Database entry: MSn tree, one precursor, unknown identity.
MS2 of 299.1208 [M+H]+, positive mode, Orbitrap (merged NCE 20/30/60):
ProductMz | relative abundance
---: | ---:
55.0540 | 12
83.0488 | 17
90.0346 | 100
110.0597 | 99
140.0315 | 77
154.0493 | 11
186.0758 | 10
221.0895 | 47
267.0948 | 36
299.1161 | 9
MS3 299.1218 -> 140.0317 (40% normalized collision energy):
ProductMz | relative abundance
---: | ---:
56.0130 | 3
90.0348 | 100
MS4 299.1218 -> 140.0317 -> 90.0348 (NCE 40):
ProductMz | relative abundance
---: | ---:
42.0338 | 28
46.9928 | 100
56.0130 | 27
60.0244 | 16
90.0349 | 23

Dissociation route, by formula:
C11H18F3N2O4+ -(C7H13NO3)-> C4H5F3NO+ -(CF2)-> C3H5FNO+
1. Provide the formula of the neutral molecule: C11H17F3N2O4
2. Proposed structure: C(F)(F)(F)CN(C)C(=O)N1CCC(OC)(C(=O)O)CC1
